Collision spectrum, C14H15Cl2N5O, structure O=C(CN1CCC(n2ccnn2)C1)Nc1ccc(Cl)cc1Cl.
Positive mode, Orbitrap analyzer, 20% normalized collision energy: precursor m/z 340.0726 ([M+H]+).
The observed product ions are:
340.0729 | 0.08 (C14H16Cl2N5O+); 312.0671 | 0.03; 284.0359 | 0.03; 283.0406 | 0.03; 271.0405 | 0.44 (C12H13Cl2N2O+); 257.0246 | 0.04 (C11H11Cl2N2O+)
243.0456 | 0.03 (C11H13Cl2N2+); 214.0189 | 0.05; 203.9981 | 0.03 (C8H8Cl2NO+); 151.0979 | 0.67 (C7H11N4+); 123.0918 | 0.05; 110.0839 | 0.03 (C6H10N2+)
94.0652 | 0.04 (C6H8N+); 82.0651 | 1.00 (C5H8N+); 81.0447 | 0.07 (C4H5N2+); 70.0651 | 0.04 (C4H8N+)
